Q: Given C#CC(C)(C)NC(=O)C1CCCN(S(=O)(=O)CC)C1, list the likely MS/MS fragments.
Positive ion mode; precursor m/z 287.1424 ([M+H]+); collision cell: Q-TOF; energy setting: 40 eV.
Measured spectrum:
- strong: 84.0817 [C5H10N+]	122.0278 [C3H8NO2S+]	176.0748 [C7H14NO2S+]
- medium: 83.0741 [C5H9N+]	112.1131 [C7H14N+]
- weak: 82.0662 [C5H8N+]	148.0430 [C5H10NO2S+]
